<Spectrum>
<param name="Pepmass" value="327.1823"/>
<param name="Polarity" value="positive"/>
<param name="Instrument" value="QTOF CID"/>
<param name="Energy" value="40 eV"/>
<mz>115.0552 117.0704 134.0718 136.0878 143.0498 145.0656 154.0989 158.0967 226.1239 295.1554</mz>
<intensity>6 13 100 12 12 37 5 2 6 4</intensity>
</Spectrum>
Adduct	[M+H]+
Neutral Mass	326.1743
Precursor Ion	C18H23N4O2+
Fragments	295.1554 C17H19N4O+; 154.0989 C7H12N3O+; 145.0656 C10H9O+; 143.0498 C10H7O+; 136.0878 C7H10N3+; 134.0718 C7H8N3+; 117.0704 C9H9+; 115.0552 C9H7+
Neutral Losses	CH4O (methanol) to 295.1554
Formula	C18H22N4O2
Rdbe	10
Groups	amide, methoxy, benzene ring
Smiles	COCc1nc2n(n1)CC(NC(=O)c1cccc3c1CCC3)CC2
